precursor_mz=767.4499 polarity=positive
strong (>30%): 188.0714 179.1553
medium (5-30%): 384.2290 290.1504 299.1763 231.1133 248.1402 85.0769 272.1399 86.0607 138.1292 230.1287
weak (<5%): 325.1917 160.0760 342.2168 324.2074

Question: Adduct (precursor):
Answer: [2M+H]+
Question: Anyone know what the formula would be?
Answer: C22H29N3O3
Question: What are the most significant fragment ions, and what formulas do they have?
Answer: 384.2290 C22H30N3O3+; 299.1763 C18H23N2O2+; 290.1504 C15H20N3O3+; 188.0714 C11H10NO2+; 179.1553 C11H19N2+
Question: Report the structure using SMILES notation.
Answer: CC(=O)N1CCN(C(=O)c2ccc3c(c2)NC(=O)C3(C)C)CC12CCCCC2
Question: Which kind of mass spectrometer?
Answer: Bruker timsTOF Pro 2
Question: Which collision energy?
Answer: 60 eV
Question: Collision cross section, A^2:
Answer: 282.4
